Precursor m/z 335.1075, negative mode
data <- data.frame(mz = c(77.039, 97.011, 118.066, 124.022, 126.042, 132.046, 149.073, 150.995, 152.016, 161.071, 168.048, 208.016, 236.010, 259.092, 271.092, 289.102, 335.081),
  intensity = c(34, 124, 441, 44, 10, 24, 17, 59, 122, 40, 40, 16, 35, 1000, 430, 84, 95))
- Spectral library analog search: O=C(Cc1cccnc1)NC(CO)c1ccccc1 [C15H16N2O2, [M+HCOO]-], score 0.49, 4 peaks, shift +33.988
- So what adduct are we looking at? [M+HCOO]-
- MolecularFormula: C15H18N2O2S
- Structural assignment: Cc1ccsc1CNC(=O)NC(CO)c1ccccc1
- MS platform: Bruker timsTOF Pro 2
- Energy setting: stepped 20/40/60 eV
- CCS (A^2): 181.4
